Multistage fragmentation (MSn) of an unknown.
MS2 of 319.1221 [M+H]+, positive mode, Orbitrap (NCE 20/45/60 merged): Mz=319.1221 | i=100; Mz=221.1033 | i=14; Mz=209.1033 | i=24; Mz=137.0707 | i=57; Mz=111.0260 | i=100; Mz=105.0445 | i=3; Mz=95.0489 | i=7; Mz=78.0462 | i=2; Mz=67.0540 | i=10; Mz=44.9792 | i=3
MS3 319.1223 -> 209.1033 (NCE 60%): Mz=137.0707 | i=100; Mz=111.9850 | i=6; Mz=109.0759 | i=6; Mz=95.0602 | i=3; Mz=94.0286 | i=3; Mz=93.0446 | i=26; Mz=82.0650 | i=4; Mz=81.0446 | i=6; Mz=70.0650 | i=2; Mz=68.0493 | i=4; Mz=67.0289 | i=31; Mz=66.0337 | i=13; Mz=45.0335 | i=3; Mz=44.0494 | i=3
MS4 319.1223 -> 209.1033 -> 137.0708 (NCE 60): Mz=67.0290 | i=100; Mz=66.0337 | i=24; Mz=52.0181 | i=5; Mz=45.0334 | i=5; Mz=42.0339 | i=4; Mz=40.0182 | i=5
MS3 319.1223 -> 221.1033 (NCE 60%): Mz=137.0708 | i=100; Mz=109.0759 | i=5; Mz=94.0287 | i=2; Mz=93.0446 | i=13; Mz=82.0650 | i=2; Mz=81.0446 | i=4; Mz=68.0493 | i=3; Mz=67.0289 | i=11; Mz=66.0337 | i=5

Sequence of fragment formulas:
C15H19N4O2S+ -(C6H6S)-> C9H13N4O2+
C15H19N4O2S+ -(C5H6S)-> C10H13N4O2+
formula	C15H18N4O2S
smiles	O=C(NCCc1cccs1)c1cc(N2CCOCC2)ncn1
